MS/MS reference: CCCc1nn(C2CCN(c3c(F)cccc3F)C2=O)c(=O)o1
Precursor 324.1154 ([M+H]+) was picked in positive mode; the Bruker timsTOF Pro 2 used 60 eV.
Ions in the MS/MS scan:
74.0155 ... 0.05 / 75.0232 ... 0.15 C6H3+ / 95.0297 ... 0.71 C6H4F+ / 102.0344 ... 0.15 / 122.0409 ... 0.08 / 140.0313 ... 0.11 C7H4F2N+ / 142.0470 ... 1.00 C7H6F2N+ / 166.0470 ... 0.06 C9H6F2N+
CCS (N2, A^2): 169.0
